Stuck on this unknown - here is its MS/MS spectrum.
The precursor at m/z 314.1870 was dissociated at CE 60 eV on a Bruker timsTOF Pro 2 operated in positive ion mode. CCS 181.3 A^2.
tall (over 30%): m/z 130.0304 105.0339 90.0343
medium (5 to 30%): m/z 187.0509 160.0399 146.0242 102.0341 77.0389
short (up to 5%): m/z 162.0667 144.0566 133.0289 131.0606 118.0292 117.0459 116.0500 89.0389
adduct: [M+H]+
precursor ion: C18H24N3O2+
fragments: 187.0509 C10H7N2O2+; 130.0304 C8H4NO+; 105.0339 C7H5O+; 102.0341 C7H4N+; 90.0343 C6H4N+
formula: C18H23N3O2
rdbe: 9
smiles: Cc1nnc(-c2ccccc2C(=O)NC2CCC(C)(C)CC2)o1
